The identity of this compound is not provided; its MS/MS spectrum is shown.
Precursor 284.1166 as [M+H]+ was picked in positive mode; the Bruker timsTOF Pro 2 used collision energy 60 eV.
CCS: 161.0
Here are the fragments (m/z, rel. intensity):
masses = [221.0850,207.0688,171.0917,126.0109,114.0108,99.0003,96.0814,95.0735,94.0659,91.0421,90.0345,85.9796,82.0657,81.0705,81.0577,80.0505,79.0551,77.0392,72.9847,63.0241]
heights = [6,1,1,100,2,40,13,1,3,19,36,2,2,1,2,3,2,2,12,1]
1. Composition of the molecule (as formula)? C13H18ClN3O2
2. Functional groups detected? amide; alcohol; tertiary amine; pyridine; piperidine; aryl chloride
3. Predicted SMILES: NC(=O)CC1(O)CCCN(Cc2ccncc2Cl)C1
